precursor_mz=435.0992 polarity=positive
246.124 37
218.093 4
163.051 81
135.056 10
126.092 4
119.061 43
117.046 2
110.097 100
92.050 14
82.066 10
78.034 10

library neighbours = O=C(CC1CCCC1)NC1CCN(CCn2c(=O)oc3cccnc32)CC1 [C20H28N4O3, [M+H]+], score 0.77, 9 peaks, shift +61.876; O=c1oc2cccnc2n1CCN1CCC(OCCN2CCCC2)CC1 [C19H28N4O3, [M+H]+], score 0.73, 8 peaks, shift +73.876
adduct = [M+H]+
candidate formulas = C17H20ClF5O5 (0.0 ppm), C23H15FN2O6 (+1.2 ppm), C20H20Cl2N4O3 (+1.6 ppm), C15H14N8O8 (-3.5 ppm), C12H14F3N10O3P (-4.8 ppm); 308 CHNOPSFCl formulas within 10 ppm
formula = C20H20Cl2N4O3
precursor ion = C20H21Cl2N4O3+
smiles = c1cc(Cl)c(Cl)cc1NC(=O)C1CCCCN1CCn1c(=O)oc2cccnc21
instrument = Bruker timsTOF Pro 2
collision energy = 60 eV
ccs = 196.4
